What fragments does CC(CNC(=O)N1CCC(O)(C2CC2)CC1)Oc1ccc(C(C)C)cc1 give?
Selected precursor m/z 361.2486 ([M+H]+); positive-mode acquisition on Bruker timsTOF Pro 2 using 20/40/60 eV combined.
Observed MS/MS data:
77.0397 5, 79.0553 10, 91.0552 12, 93.0708 5, 105.0708 5, 107.0864 10, 108.0827 9, 113.0721 27, 150.0923 9, 207.1504 55, 343.2394 100, 361.2494 5
Ion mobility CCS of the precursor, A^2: 200.1
